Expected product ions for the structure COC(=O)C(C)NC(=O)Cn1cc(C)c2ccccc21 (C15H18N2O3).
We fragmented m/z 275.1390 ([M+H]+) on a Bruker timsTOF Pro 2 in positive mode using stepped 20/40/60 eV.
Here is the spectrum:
91.0553 3
115.0552 7 C9H7+
117.0657 3
128.0516 4 C9H6N+
143.0737 12 C10H9N+
144.0818 100 C10H10N+
215.1184 5 C13H15N2O+
275.1398 3 C15H19N2O3+
CCS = 165.2
